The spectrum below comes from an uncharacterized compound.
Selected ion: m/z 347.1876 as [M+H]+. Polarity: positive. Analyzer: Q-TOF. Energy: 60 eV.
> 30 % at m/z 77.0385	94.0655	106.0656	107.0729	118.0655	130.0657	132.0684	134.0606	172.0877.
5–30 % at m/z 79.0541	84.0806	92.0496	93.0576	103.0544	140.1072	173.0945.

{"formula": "C21H22N4O", "groups": "amide, benzene ring, pyridine, pyrazole", "smiles": "Cc1ccc(CC(=O)Nc2c(C)c(C3CC3)nn2-c2ccccc2)cn1", "name": "N-(3-cyclopropyl-4-methyl-1-phenyl-1H-pyrazol-5-yl)-2-(6-methylpyridin-3-yl)acetamide"}
